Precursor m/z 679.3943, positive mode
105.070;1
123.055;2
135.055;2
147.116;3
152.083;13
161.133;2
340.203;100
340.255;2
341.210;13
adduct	[2M+H]+
formula	C20H25N3O2
fragments	340.203 C20H26N3O2+; 152.083 C7H10N3O+
rdbe	10
groups	amide; benzene ring; pyrimidine
name	6-{3-[4-(2-methylpropyl)phenyl]propanoyl}-3H,4H,5H,6H,7H,8H-pyrido[4,3-d]pyrimidin-4-one
smiles	CC(C)Cc1ccc(CCC(=O)N2CCc3nc[nH]c(=O)c3C2)cc1
instrument	Bruker timsTOF Pro 2
collision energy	20/40/60 eV combined
ccs	269.5
